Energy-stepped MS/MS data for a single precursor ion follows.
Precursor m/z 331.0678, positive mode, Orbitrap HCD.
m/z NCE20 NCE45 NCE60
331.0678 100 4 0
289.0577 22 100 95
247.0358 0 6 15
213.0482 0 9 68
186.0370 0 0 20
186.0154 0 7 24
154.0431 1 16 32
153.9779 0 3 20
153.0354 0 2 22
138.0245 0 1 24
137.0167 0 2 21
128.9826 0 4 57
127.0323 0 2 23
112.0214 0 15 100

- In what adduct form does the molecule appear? [M+H]+
- Which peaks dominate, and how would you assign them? 289.0577 C13H13N4S2+; 138.0245 C6H6N2S+; 137.0167 C6H5N2S+; 127.0323 C5H7N2S+
- Which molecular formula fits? C15H14N4OS2
- Tentative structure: CC(=O)Nc1nc(C)c(-c2csc(Nc3ccccc3)n2)s1
